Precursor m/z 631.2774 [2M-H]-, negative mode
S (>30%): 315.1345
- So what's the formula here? C17H20N2O4
- Instrument: Bruker timsTOF Pro 2
- Energy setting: 20 eV
- CCS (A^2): 242.3
